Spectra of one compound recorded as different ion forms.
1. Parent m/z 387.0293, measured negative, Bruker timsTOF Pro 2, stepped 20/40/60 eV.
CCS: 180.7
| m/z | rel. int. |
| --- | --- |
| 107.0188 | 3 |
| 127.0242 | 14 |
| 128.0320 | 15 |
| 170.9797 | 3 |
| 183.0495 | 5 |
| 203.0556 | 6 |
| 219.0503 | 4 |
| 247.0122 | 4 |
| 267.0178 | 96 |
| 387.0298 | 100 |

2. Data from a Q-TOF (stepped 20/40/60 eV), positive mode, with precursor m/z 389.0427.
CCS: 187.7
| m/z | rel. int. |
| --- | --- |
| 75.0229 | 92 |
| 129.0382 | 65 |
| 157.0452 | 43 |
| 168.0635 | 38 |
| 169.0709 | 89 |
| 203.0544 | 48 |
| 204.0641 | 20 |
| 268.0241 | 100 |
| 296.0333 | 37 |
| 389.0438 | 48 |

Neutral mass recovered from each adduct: 388.0366 from 387.0293 as [M-H]-; 388.0354 from 389.0427 as [M+H]+.
Chemical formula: C15H14F2N2O4S2
Which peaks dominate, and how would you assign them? from the [M-H]- precursor, 128.0320 C6H4F2N-
Inferred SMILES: O=S(=O)(Nc1c(F)cccc1F)c1ccc(S(=O)(=O)NC2CC2)cc1
